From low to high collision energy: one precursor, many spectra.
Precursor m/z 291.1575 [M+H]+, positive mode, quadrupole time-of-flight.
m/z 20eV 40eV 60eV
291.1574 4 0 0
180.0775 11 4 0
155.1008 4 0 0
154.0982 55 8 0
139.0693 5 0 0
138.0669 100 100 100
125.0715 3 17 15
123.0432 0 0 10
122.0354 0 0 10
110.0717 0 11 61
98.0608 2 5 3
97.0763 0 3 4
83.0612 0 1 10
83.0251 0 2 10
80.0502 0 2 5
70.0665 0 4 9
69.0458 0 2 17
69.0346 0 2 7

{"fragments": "180.0775 C8H10N3O2+, 154.0982 C7H12N3O+, 138.0669 C6H8N3O+, 125.0715 C6H9N2O+, 122.0354 C5H4N3O+, 110.0717 C5H8N3+, 83.0612 C4H7N2+, 69.0458 C3H5N2+", "formula": "C13H18N6O2", "smiles": "c1(C)cc(NC(=O)N2CCC(c3nc(C)no3)C2)nn1C"}
